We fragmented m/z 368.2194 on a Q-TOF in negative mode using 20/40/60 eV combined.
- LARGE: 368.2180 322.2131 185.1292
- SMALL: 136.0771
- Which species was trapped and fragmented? [M+HCOO]-
- What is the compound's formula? C17H29N3O3
- Calculated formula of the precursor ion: C18H30N3O5-
- MS2 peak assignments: 322.2131 C17H28N3O3-, 185.1292 C9H17N2O2-
- Structure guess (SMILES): CC1(C)CC(NC(=O)NC23CCCCC2NC(=O)C3)C(C)(C)O1
- Proper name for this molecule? rac-1-[(3aR,7aS)-2-oxo-octahydro-1H-indol-3a-yl]-3-(2,2,5,5-tetramethyloxolan-3-yl)urea
